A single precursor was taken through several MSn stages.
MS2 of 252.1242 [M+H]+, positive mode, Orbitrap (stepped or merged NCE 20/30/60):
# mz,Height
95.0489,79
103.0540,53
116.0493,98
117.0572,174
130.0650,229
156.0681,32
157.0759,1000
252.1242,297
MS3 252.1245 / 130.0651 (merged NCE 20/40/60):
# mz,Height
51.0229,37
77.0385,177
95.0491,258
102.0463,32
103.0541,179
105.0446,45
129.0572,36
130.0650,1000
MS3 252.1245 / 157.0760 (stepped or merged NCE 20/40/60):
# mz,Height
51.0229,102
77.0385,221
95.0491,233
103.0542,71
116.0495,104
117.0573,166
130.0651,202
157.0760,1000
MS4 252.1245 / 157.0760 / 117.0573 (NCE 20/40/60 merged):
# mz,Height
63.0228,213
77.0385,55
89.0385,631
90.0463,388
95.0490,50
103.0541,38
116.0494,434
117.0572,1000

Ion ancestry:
C14H14N5+, minus C4H5N3 gives C10H9N2+, minus C2H2N gives C8H7N+
Question: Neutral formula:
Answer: C14H13N5
Question: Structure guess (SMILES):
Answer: n1c(CNc2cnccn2)ccn1-c1ccccc1
